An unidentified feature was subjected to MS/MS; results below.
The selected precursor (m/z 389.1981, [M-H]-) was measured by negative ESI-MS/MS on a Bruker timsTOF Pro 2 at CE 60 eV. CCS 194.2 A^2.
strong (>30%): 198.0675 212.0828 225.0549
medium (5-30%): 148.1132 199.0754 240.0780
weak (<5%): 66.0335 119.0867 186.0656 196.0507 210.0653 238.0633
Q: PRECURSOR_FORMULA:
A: C23H25N4O2-
Q: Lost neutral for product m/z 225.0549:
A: C11H18N
Q: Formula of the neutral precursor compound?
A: C23H26N4O2
Q: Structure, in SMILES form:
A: Cc1nc(-c2cccnc2)[nH]c(=O)c1CCC(=O)N(C)c1ccc(C(C)C)cc1
